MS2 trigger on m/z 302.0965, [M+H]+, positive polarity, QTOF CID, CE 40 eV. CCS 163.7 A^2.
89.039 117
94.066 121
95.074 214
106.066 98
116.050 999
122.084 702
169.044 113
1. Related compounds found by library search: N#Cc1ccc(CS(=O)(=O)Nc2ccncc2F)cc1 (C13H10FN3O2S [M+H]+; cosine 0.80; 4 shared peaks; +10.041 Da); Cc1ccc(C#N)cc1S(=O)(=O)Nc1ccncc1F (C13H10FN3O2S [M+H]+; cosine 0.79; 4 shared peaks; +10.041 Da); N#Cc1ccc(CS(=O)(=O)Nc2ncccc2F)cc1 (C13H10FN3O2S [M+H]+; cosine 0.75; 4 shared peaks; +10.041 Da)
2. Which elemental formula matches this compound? C15H15N3O2S
3. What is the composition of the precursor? C15H16N3O2S+
4. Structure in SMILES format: Cc1cc(C)nc(NS(=O)(=O)Cc2ccc(C#N)cc2)c1
5. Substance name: 1-(4-cyanophenyl)-N-(4,6-dimethylpyridin-2-yl)methanesulfonamide
